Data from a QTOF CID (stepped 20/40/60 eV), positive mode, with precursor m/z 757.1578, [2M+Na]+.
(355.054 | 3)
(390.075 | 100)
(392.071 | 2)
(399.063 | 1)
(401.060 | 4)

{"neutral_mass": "367.0838", "formula": "C15H17N3O6S"}
